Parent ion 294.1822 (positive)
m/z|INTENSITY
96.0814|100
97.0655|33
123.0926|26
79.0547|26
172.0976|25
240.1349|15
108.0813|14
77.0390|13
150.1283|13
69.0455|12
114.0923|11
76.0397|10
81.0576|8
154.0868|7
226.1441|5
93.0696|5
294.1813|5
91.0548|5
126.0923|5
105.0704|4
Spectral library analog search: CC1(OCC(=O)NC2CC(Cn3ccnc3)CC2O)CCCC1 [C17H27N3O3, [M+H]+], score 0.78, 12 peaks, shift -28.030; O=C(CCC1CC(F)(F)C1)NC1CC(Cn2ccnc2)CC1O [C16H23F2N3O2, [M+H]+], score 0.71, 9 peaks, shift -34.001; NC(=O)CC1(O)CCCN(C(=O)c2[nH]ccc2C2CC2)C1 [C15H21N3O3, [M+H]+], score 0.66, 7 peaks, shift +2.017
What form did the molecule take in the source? [M+H]+
Empirical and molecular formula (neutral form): C15H23N3O3
Which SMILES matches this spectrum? C(=O)(COCC1CC1)NC1CC(Cn2ccnc2)CC1O
Instrument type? Bruker timsTOF Pro 2
Collision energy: 40 eV
